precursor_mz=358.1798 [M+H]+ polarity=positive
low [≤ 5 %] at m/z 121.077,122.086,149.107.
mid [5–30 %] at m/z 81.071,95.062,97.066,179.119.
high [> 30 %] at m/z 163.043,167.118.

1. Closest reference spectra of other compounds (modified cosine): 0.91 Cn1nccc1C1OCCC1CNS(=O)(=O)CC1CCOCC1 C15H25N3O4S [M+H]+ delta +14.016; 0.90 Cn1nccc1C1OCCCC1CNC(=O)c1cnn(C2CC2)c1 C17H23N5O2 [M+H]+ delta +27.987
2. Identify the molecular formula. C16H27N3O4S
3. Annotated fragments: 179.119 C10H15N2O+; 167.118 C9H15N2O+; 163.043 C6H11O3S+
4. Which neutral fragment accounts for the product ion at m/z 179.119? C6H13NO3S
5. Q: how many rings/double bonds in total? 5
6. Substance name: N-{[(2R,3S)-2-(1-methyl-1H-pyrazol-5-yl)oxan-3-yl]methyl}-1-(oxan-4-yl)methanesulfonamide
7. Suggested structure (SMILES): Cn1nccc1C1OCCCC1CNS(=O)(=O)CC1CCOCC1
8. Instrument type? Bruker timsTOF Pro 2
9. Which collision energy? 40 eV
10. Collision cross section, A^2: 185.5
